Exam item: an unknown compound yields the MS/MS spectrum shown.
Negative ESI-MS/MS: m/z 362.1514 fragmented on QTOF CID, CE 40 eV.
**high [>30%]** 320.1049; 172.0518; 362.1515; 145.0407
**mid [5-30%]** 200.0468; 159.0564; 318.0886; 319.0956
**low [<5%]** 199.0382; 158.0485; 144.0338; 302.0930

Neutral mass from [M-H]-: 362.1514 + 1.0073 = 363.1587 Da.
Got 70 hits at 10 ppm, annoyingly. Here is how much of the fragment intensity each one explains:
C15H26ClF4NO2 -0.4 ppm, 75%
C12H23FN7O3P +0.8 ppm, 96%
C14H21N9OS -0.8 ppm, 95%
C21H21N3O3 +1.1 ppm, 99%
C18H22FN3O4 -2.1 ppm, 91%
Candidate C21H21N3O3 preferred (+1.1 ppm, RDBE 13); candidates such as C12H23FN7O3P achieve the same coverage only with more heteroatom kinds.
Subformula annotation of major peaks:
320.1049 C18H14N3O3-, loss of propene (C3H6)
319.0956 C18H13N3O3-, loss of C3H7
318.0886 C18H12N3O3-, loss of C3H8
200.0468 C10H6N3O2-, loss of C11H14O
172.0518 C9H6N3O-, loss of C12H14O2
159.0564 C9H7N2O-, loss of C12H13NO2
145.0407 C8H5N2O-, loss of C13H15NO2
Fragment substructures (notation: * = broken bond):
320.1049 *N(Cc1nc2ccccc2c(=O)[nH]1)C(=O)c1ccc2c(c1)COC2
319.0956 *N(Cc1nc2ccccc2c(=O)[nH]1)C(=O)c1ccc2c(c1)COC2
318.0886 *N(Cc1nc2ccccc2c(=O)[nH]1)C(=O)c1ccc2c(c1)COC2
200.0468 *C(=O)N(*)Cc1nc2ccccc2c(=O)[nH]1
Structure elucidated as CC(C)N(Cc1nc2ccccc2c(=O)[nH]1)C(=O)c1ccc2c(c1)COC2; its formula is C21H21N3O3.
